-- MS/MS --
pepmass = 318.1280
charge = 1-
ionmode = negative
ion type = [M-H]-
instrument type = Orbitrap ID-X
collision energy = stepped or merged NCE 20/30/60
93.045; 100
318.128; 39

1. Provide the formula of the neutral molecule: C16H21N3O2S
2. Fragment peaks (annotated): 93.045 C5H5N2-
3. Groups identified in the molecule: sulfonamide; benzene ring; imidazole
4. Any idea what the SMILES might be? CC(C)(C)c1ccc(S(=O)(=O)N2CCc3nc[nH]c3C2)cc1
